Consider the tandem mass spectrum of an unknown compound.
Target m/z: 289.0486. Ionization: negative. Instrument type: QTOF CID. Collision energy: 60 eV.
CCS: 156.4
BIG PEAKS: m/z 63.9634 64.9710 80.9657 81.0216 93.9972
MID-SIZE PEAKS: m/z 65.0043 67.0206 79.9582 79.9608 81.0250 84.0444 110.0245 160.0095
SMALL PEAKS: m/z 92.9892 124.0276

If [M-H]- is correct, the neutral compound is 289.0486 + 1.0073 = 290.0559 Da.
There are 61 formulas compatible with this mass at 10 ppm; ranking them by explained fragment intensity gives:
C8H13F3N2O4S +3.7 ppm, 98%
C10H14N2O6S -4.8 ppm, 98%
C8H16F2N2O3S2 -4.0 ppm, 95%
C11H15FN2O2S2 -0.1 ppm, 85%
Fragment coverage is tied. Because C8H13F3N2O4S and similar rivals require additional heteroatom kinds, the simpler C10H14N2O6S is chosen (-4.8 ppm; RDBE 5).
So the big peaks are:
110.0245 C5H4NO2-, loss of C5H9NO4S
93.9972 CH4NO2S-, loss of C9H9NO4
92.9892 CH3NO2S-, loss of C9H10NO4
84.0444 C4H6NO-, loss of C6H7NO5S
79.9582 O3S-, loss of C10H13N2O3
67.0206 C4H3O-, loss of C6H10N2O5S
65.0043 C4HO-, loss of C6H12N2O5S
64.9710 HO2S-, loss of C10H12N2O4
63.9634 O2S-, loss of C10H13N2O4
Matched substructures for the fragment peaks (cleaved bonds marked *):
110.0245 *NC(=O)c1ccc(*)o1
93.9972 *S(=O)(=O)NC
92.9892 *S(=O)(=O)NC
67.0206 *c1ccc(*)o1
Conclusion: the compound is CNS(=O)(=O)c1ccc(C(=O)NCCCC(=O)O)o1, formula C10H14N2O6S.
